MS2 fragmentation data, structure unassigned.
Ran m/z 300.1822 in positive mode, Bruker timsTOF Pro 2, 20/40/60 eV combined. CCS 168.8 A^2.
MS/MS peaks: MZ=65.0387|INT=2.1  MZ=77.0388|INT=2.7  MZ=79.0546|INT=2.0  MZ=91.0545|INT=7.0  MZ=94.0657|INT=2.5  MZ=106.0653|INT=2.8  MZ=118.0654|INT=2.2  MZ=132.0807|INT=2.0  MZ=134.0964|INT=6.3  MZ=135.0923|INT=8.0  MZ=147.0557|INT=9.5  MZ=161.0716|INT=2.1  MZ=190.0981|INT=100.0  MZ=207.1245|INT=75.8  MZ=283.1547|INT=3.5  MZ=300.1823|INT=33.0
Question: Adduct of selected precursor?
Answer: [M+H]+
Question: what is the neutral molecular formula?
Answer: C16H21N5O
Question: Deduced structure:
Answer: c1c(C2CCCN(CCc3ccccn3)C2)n[nH]c1C(N)=O
